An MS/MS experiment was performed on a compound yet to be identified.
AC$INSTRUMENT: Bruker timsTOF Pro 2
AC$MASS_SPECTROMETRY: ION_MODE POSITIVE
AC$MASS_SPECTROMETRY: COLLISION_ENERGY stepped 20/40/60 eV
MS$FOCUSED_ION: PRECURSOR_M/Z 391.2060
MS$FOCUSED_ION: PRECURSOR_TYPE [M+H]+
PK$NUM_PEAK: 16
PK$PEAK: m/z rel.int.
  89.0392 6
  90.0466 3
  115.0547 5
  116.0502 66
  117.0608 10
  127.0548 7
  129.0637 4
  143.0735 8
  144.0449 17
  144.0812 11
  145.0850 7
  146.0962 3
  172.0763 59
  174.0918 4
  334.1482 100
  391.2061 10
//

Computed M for [M+H]+: 391.2060 - 1.0073 = 390.1987
Taking C21H30N2O3S from the 80 candidates at 10 ppm (+2.6 ppm error, RDBE 8).
Key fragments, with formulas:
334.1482 C18H24NO3S+, loss of C3H7N
172.0763 C11H10NO+, loss of C10H21NO2S
144.0812 C10H10N+, loss of C11H21NO3S
144.0449 C9H6NO+, loss of C12H25NO2S
116.0502 C8H6N+, loss of C13H25NO3S
Observed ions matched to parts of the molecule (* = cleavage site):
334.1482 *C(=O)c1ccc(CN(C2CC2)S(=O)(=O)CC2CCCCC2)cc1
172.0763 *Cc1ccc(C(=O)NC2CC2)cc1
144.0812 *c1ccc(CN(*)C2CC2)cc1
This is N-cyclopropyl-4-[(N-cyclopropylcyclohexylmethanesulfonamido)methyl]benzamide (C21H30N2O3S): O=C(NC1CC1)c1ccc(CN(C2CC2)S(=O)(=O)CC2CCCCC2)cc1
